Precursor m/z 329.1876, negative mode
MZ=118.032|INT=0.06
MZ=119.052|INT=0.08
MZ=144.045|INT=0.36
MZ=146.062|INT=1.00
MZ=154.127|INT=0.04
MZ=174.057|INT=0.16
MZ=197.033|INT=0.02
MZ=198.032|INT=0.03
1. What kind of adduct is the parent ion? [M-H]-
2. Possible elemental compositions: C14H29F3N2OS (-1.2 ppm), C10H28FN6O3P (+1.3 ppm), C19H26N2O3 (+1.6 ppm), C9H27FN8O2S (-3.9 ppm), C18H31ClO3 (-3.9 ppm); 25 CHNOPSFCl formulas within 10 ppm
3. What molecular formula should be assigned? C19H26N2O3
4. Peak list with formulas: 174.057 C10H8NO2-; 146.062 C9H8NO-; 144.045 C9H6NO-; 119.052 C8H7O-; 118.032 C7H4NO-
5. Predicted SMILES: CC(NC(=O)C(C)(C)C1CCCC1)c1ccc2c(c1)NC(=O)CO2
6. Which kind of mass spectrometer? Bruker timsTOF Pro 2
7. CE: 60 eV
8. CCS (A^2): 189.9
